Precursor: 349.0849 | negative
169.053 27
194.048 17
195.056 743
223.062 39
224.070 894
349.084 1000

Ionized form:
[M-H]-
Formula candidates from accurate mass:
C20H10N6O (+1.6 ppm), C14H17F3N2O3S (+2.8 ppm), C19H15ClN4O (-3.6 ppm); 55 CHNOPSFCl formulas within 5 ppm
Formula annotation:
C19H15ClN4O
Elucidated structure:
Nc1n[nH]c2cc(-c3ccc(=O)n(Cc4cccc(Cl)c4)c3)ccc12
Instrument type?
Orbitrap ID-X
CE:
merged NCE 20/30/45/60
